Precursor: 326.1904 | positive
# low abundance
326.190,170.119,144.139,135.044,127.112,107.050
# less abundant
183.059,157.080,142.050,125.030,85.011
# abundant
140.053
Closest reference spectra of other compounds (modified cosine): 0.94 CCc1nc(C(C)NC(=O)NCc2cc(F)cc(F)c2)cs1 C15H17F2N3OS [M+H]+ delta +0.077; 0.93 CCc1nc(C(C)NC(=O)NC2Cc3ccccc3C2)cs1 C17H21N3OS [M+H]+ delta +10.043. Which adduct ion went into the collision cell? [M+H]+. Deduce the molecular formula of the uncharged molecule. C16H27N3O2S. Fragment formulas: 157.080 C7H13N2S+; 140.053 C7H10NS+; 125.030 C6H7NS+. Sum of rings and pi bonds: 5. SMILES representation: CCc1nc(C(C)NC(=O)NC(C)CCC2CCCO2)cs1. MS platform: Bruker timsTOF Pro 2. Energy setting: stepped 20/40/60 eV. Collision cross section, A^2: 178.2.
